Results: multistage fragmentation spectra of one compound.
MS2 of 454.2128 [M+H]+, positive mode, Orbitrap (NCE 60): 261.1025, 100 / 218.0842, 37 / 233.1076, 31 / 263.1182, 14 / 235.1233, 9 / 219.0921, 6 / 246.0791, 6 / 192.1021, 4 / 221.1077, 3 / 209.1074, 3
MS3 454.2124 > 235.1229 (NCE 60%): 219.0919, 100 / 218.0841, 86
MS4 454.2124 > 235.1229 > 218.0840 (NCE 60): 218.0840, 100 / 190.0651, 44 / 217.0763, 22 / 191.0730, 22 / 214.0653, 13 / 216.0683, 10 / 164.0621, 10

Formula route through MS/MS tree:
C28H28N3O3+ -(C12H13NO3)-> C16H15N2+ -(CH5)-> C15H10N2+
Which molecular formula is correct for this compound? C28H27N3O3. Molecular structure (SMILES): COc1cc2c(cc1OC)CN(C(=O)C=Cc1c(-c3ccccc3)n(C)c3ncccc13)CC2. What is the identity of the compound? SIS3 free base.
